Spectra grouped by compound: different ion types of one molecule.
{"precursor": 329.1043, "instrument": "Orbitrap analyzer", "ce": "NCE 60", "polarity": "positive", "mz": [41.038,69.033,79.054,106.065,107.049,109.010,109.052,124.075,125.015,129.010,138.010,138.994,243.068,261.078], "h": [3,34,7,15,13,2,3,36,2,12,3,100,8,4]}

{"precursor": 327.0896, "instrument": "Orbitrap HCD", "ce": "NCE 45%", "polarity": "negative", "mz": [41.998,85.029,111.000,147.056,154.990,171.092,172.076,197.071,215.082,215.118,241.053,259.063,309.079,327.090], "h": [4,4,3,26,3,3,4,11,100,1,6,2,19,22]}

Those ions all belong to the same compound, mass 328.0970 from 329.1043 as [M+H]+, 328.0969 from 327.0896 as [M-H]-.
1. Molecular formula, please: C18H17ClN2O2
2. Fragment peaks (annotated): from the [M-H]- precursor, 309.079 C18H14ClN2O-; 241.053 C14H10ClN2-; 215.082 C12H11N2O2-; 197.071 C12H9N2O-; 147.056 C8H7N2O-
3. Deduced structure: Cc1c(NC(=O)c2cccc(Cl)c2)cccc1NC(=O)C1CC1
4. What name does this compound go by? 3-chloro-N-{3-[(cyclopropylcarbonyl)amino]-2-methylphenyl}benzamide
